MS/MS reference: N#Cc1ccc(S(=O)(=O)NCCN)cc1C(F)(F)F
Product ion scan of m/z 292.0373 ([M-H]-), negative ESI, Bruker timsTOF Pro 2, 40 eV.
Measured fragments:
150.0157  12; 170.0223  100; 179.0417  6; 185.0333  19; 186.0171  18; 198.0425  5; 199.0475  7; 228.0762  16
